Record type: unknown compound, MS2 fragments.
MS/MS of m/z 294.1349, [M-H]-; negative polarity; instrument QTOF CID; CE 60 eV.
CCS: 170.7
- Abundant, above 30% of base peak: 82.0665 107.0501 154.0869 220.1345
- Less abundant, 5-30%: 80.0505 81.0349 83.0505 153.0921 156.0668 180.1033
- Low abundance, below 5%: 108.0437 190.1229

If [M-H]- is correct, the neutral compound is 294.1349 + 1.0073 = 295.1422 Da.
Filtering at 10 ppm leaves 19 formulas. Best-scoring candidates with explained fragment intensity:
C15H21NO5 +0.7 ppm, 100%
C9H22N5O4P +4.2 ppm, 100%
C8H18FN7O4 +5.9 ppm, 100%
C11H17N7O3 +9.8 ppm, 100%
Peak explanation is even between C15H21NO5 and C11H17N7O3. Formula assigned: C15H21NO5 (+0.7 ppm, RDBE 6).
Assigned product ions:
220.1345 C13H18NO2-, loss of C2H2O3
180.1033 C10H14NO2-, loss of C5H6O3
154.0869 C8H12NO2-, loss of C7H8O3
107.0501 C7H7O-, loss of C8H13NO4
82.0665 C5H8N-, loss of C10H12O5
Conclusion: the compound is C1C2COCC2(C(=O)O)CN1C(=O)C1OCC2CCCC21, formula C15H21NO5.
